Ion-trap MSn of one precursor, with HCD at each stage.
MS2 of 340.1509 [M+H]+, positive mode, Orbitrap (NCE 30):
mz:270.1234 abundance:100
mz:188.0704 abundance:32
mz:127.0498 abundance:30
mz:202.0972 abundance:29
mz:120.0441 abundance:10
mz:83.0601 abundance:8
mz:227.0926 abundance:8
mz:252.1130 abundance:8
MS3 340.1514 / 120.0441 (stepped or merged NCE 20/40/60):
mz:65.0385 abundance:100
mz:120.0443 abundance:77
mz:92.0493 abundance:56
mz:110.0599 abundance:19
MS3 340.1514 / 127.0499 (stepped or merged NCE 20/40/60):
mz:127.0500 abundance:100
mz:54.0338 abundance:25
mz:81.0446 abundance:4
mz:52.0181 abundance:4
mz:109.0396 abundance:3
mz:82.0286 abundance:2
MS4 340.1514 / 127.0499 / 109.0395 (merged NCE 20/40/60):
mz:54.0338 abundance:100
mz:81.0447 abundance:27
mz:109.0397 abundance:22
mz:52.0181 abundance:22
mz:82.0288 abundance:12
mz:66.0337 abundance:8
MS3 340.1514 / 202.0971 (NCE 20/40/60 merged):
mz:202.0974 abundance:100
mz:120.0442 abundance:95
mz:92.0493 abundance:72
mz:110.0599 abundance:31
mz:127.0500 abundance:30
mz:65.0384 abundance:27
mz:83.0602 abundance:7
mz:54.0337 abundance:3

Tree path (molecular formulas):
C16H18N7O2+, minus C9H12N6O gives C7H6NO+
C16H18N7O2+, minus C5H6N4O gives C11H12N3O+
Formula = C16H17N7O2
Smiles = Cn1ccnc1C(=O)c1cccc(NC(=O)CCCn2cnnn2)c1
